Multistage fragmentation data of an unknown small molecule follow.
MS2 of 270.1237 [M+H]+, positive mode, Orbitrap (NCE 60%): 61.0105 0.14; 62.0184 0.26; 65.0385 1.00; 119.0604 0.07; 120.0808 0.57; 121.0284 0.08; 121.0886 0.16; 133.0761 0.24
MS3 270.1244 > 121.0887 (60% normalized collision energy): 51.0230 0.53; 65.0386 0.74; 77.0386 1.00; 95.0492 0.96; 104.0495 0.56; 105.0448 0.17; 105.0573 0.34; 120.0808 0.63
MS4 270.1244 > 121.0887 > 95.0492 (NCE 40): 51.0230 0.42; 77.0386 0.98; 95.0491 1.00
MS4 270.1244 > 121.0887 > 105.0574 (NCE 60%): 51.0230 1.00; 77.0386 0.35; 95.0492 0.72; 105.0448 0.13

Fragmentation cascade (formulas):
C15H16N3O2+ -(C7H5N2O2)-> C8H11N+ -(CH4)-> C7H7N+
FORMULA: C15H15N3O2
SMILES: CN(C)c1ccc(N=Nc2ccc(C(=O)O)cc2)cc1
